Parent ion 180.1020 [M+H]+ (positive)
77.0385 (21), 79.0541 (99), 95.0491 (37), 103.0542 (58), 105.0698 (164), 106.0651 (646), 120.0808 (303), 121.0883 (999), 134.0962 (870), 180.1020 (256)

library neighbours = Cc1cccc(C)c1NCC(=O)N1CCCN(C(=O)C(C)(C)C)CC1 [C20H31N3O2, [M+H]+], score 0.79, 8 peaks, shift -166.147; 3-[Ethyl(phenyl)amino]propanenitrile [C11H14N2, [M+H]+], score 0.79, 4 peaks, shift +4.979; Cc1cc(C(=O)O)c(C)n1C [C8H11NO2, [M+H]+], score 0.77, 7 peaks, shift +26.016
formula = C10H13NO2
fragments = 134.0962 C9H12N+; 121.0883 C8H11N+; 120.0808 C8H10N+; 106.0651 C7H8N+; 105.0698 C8H9+; 103.0542 C8H7+
smiles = Cc1cccc(C)c1NCC(=O)O
instrument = Orbitrap ID-X
collision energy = merged NCE 20/30/60
